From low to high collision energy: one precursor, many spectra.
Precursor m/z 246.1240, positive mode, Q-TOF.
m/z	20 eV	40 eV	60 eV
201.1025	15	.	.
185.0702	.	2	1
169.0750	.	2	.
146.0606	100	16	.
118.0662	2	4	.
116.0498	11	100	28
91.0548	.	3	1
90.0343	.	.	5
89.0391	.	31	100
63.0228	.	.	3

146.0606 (C9H8NO+) rules the low-energy spectrum, and 89.0391 (C7H5+) rules the high-energy one.
ADDUCT: [M+H]+
FRAGMENTS: 201.1025 C12H13N2O+; 146.0606 C9H8NO+; 116.0498 C8H6N+; 89.0391 C7H5+
FORMULA: C13H15N3O2
SMILES: COc1cc(C#N)ccc1CNC1(C(N)=O)CC1
